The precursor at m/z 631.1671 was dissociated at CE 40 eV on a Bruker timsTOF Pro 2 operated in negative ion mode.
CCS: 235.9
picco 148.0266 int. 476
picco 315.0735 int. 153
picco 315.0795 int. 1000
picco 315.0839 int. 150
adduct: [2M-H]-
neutral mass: 316.0882
formula: C16H16N2O3S
